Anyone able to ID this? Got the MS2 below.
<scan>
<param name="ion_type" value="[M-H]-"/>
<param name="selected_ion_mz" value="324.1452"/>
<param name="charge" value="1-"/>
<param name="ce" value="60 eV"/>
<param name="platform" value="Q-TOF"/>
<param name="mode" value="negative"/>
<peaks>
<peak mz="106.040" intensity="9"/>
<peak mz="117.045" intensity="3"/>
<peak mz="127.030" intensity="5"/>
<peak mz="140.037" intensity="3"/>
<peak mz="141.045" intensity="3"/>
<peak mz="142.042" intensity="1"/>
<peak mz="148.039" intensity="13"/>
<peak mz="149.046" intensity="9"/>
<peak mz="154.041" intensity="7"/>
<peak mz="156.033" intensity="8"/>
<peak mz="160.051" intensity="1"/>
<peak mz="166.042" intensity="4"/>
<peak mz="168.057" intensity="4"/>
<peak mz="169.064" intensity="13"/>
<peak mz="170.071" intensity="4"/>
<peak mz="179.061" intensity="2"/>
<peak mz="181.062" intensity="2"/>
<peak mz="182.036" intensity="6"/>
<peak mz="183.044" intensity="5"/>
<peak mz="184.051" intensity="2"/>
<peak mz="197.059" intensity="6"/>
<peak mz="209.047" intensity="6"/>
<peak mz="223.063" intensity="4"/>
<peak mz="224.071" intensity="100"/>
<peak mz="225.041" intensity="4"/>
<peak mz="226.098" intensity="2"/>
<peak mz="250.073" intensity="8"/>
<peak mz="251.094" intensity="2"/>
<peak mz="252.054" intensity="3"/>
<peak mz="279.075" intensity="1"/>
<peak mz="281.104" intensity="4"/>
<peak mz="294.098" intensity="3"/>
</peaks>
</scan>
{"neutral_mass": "325.1539", "fragments": "250.073 C13H8N5O-; 149.046 C6H5N4O-; 106.040 C5H4N3-", "formula": "C17H19N5O2", "rdbe": "11", "smiles": "c1cc(C(=O)NC(C)CC)ccc1Nc1ncnc2onc(C)c12"}
